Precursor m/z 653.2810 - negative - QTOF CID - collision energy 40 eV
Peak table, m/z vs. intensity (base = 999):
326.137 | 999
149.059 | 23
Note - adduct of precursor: [2M-H]-. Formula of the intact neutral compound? C15H17N7O2. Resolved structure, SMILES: Cc1nc(C(=O)NC(CO)Cc2ccccc2)nn1-c1nnc[nH]1.
